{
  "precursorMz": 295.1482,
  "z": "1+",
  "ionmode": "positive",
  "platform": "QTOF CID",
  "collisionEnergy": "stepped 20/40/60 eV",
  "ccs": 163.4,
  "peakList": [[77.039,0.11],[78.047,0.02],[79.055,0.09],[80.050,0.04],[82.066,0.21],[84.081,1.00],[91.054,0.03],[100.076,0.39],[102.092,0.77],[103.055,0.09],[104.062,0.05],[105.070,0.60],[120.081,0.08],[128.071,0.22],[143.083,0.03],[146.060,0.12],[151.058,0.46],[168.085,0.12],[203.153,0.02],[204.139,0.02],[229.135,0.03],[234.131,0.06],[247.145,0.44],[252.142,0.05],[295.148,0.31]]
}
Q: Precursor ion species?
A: [M+H]+
Q: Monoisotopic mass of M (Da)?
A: 294.1402
Q: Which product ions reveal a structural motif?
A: 84.081 = tetrahydropyridinium (piperidine type); 77.039 = phenyl
Q: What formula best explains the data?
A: C15H22N2O2S
Q: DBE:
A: 6
Q: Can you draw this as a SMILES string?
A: CSCc1cccc(CNC(=O)N2CCCC(O)C2)c1
